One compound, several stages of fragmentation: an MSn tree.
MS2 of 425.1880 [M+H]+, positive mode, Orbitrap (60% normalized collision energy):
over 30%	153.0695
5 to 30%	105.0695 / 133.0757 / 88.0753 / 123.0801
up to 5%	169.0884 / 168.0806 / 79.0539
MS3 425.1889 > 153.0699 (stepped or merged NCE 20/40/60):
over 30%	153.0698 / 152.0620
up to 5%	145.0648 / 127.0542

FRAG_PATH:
C24H29N2O3S+ -(C12H20N2O3S)-> C12H9+
FORMULA: C24H28N2O3S
SMILES: Cc1ccc(S(=O)(=O)NCC(c2cccc3ccccc23)N2CCOCC2)cc1C
